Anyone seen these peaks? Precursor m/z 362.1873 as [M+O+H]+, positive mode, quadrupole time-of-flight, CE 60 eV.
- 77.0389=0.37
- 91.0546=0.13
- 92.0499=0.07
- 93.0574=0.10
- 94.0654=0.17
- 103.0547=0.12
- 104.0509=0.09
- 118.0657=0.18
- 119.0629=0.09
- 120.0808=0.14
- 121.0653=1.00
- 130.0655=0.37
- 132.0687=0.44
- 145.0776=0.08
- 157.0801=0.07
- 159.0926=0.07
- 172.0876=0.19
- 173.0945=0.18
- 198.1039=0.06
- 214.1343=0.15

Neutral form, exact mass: 345.1853
Formula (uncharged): C19H24FN3O2
The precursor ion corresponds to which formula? C19H25FN3O3+
Determine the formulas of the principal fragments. 214.1343 C13H16N3+; 132.0687 C8H8N2+; 130.0655 C9H8N+; 121.0653 C8H9O+; 120.0808 C8H10N+; 94.0654 C6H8N+; 91.0546 C7H7+; 77.0389 C6H5+
Structurally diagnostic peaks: 91.0546 = benzyl/tropylium, 77.0389 = phenyl
Key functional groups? amide; benzene ring; pyrazole; aryl fluoride
Deduced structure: CCc1c(C(=O)NC2c3cccc(F)c3OC2C)cnn1CC(C)C
